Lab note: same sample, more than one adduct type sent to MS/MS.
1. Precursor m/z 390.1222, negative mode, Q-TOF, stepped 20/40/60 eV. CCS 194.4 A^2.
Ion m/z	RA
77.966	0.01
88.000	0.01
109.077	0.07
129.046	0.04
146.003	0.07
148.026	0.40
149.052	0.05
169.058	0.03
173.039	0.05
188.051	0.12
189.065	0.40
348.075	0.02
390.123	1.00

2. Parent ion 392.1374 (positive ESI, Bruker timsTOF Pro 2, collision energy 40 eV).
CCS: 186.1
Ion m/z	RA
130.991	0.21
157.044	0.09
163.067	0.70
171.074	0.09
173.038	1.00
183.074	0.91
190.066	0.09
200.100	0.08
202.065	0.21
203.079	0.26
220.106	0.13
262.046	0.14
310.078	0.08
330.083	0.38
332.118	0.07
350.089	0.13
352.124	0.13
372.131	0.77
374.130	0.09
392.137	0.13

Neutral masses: 391.1295 from 390.1222 as [M-H]-; 391.1301 from 392.1374 as [M+H]+.
Question: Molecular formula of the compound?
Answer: C15H20F3N5O2S
Question: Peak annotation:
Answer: from the [M+H]+ precursor, 372.131 C15H20F2N5O2S+, 330.083 C12H14F2N5O2S+, 262.046 C9H10F2N3O2S+, 203.079 C9H10F3N2+, 130.991 C3H3N2O2S+
Question: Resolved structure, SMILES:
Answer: C(C)(C)n1cnc(S(=O)(=O)NCC2CCc3nc(C(F)(F)F)cn3C2)c1
